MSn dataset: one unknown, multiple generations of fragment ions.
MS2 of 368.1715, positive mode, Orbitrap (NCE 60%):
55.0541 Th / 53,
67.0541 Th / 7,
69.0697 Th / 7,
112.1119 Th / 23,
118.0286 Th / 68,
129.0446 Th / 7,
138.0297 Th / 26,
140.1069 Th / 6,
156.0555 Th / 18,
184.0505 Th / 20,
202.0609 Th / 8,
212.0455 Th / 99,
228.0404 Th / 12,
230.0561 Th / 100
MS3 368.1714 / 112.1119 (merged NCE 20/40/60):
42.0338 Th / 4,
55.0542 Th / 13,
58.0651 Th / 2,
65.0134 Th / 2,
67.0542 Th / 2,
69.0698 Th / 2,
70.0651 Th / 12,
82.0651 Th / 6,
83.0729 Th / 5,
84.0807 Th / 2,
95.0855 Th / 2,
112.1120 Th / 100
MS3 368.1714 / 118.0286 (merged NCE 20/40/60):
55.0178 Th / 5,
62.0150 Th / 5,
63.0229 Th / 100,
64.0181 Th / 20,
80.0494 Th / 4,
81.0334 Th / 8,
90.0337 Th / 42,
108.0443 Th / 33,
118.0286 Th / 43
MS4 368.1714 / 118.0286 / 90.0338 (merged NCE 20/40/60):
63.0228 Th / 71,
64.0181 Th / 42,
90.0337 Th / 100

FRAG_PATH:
C19H22N5O3+, minus C12H8N4O3 gives C7H14N+
1. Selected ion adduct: [M+H]+
2. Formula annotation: C19H21N5O3
3. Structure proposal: CC1CCCCCN1C(=O)c1cc(-c2ccco2)n2cnc(C(N)=O)c2n1
4. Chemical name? 4-(furan-2-yl)-2-(2-methylazepane-1-carbonyl)imidazo[1,5-a]pyrimidine-8-carboxamide
